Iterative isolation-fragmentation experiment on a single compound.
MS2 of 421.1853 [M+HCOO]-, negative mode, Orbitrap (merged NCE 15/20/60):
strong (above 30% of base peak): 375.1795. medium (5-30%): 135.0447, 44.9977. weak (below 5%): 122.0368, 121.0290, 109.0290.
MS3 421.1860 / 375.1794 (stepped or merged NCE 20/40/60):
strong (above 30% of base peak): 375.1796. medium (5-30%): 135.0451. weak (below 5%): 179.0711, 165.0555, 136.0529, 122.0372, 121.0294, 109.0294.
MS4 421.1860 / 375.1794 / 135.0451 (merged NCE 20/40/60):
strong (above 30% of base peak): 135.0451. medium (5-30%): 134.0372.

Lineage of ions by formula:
C22H29O8-, minus CH2O2 gives C21H27O6-, minus C13H20O4 gives C8H7O2-
- Which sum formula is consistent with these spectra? C21H28O6
- Which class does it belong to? Linear diarylheptanoids
- Identify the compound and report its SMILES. COc1cc(CCC(O)CC(O)CCc2ccc(O)c(OC)c2)ccc1O
- Common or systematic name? 1,7-bis(4-hydroxy-3-methoxyphenyl)heptane-3,5-diol
- From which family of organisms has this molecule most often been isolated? Zingiberaceae
